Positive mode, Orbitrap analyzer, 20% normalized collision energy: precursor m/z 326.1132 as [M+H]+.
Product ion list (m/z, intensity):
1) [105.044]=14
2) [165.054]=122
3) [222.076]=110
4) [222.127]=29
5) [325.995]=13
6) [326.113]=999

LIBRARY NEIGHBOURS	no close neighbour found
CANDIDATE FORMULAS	C15H17F2N3OS (-0.4 ppm), C17H15N3O4 (-1.0 ppm), C13H19F3NO3P (+1.4 ppm); 29 CHNOPSFCl formulas within 5 ppm
FORMULA	C17H15N3O4
GROUPS	amide, methoxy, benzene ring, pyridine
SMILES	COc1ccc(C(=O)Nc2cc(-c3cccnc3)no2)c(OC)c1
NAME	2,4-DIMETHOXY-N-[3-(PYRIDIN-3-YL)-1,2-OXAZOL-5-YL]BENZAMIDE
